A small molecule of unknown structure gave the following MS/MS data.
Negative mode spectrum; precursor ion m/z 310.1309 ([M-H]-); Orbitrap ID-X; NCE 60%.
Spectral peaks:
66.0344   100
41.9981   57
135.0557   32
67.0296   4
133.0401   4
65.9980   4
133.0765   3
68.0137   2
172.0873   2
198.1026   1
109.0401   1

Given [M-H]-, one obtains M = 310.1309 + 1.0073 = 311.1382 Da.
Accurate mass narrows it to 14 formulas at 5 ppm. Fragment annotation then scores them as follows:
C16H17N5O2 -0.2 ppm, 99%
C8H19ClFN9O -1.1 ppm, 81%
C13H18FN5O3 -3.8 ppm, 99%
C11H17F4N5O +4.0 ppm, 99%
Equal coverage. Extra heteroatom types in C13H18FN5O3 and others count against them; C16H17N5O2 stands (-0.2 ppm, RDBE 11).
Key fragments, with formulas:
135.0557 C7H7N2O-, loss of C9H9N3O
133.0765 C8H9N2-, loss of C8H7N3O2
133.0401 C7H5N2O-, loss of C9H11N3O
67.0296 C3H3N2-, loss of C13H13N3O2
41.9981 CNO-, loss of C15H16N4O; cyanate
The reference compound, O=C(Nc1cnc(CC2CC2)nc1)c1cc(=O)[nH]c(C2CC2)n1, has the formula C16H17N5O2.
